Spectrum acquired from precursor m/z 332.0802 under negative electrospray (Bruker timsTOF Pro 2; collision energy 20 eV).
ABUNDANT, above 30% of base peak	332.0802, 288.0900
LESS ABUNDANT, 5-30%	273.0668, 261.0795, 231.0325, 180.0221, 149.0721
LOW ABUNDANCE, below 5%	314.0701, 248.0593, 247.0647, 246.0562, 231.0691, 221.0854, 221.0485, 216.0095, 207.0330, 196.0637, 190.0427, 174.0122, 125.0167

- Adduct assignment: [M-H]-
- Which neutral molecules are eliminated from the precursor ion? CO2 (carbon dioxide) to 288.0900
- Determine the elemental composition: C16H16ClN3O3
- Annotation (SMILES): O=C(O)CN(Cc1ccc(Cl)cc1)C(=O)c1cnn(C2CC2)c1
